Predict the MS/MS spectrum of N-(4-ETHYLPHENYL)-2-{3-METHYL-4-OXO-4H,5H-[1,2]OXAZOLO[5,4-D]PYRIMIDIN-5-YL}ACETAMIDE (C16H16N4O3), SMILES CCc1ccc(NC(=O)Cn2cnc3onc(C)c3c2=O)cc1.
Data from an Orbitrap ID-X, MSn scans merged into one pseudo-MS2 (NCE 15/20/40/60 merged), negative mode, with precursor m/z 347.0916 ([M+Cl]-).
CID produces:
(41.998,4) CNO-
(65.998,35)
(82.017,6)
(83.025,2)
(107.013,41)
(108.020,5) C4H2N3O-
(121.004,10) C5HN2O2-
(123.020,11)
(135.008,3)
(149.023,42)
(150.031,100) C6H4N3O2-
(164.047,6) C7H6N3O2-
(311.115,30) C16H15N4O3-
